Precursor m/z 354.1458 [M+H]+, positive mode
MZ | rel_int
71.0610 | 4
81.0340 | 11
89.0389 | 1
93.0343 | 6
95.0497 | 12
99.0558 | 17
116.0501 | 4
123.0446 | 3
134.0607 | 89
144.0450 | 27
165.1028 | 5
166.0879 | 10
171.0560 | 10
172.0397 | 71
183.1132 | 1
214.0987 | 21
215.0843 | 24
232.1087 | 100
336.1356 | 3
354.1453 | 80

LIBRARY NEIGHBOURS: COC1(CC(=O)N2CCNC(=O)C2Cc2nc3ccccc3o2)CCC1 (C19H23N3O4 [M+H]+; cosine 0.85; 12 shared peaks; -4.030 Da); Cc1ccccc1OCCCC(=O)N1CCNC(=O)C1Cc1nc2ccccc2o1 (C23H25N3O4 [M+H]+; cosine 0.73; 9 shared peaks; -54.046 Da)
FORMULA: C19H19N3O4
RDBE: 12
SMILES: O=C1NCCN(C(=O)CCc2ccoc2)C1Cc1nc2ccccc2o1
NAME: 3-[(1,3-benzoxazol-2-yl)methyl]-4-[3-(furan-3-yl)propanoyl]piperazin-2-one
INSTRUMENT: Bruker timsTOF Pro 2
COLLISION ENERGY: 20/40/60 eV combined
CCS: 180.4
